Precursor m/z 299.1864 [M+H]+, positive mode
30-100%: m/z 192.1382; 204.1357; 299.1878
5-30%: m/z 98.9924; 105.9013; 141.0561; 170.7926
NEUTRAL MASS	298.1794
CANDIDATE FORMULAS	C17H22N4O (-0.8 ppm), C10H19FN10 (+4.4 ppm), C14H28F2O2S (+4.4 ppm), C15H27N2O2P (-6.3 ppm), C11H27ClN4O3 (+6.6 ppm); 17 CHNOPSFCl formulas within 10 ppm
FORMULA	C17H22N4O
PRECURSOR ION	C17H23N4O+
SMILES	CCN1CCOC(CNc2cnccn2)C1c1ccccc1
NAME	N-{[(2S,3S)-4-ethyl-3-phenylmorpholin-2-yl]methyl}pyrazin-2-amine
INSTRUMENT	Bruker timsTOF Pro 2
COLLISION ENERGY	20 eV
CCS	169.7
